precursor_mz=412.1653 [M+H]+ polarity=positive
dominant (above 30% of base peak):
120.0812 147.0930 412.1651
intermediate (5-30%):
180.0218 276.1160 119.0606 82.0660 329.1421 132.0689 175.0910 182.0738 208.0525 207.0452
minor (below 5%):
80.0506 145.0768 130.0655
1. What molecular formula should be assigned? C20H22ClN7O
2. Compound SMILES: Cc1c(Cl)ccc2c1N(C(=O)C1CCN(c3ccc4nnnn4n3)CC1)CCC2
3. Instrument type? Bruker timsTOF Pro 2
4. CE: 40 eV
5. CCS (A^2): 201.5
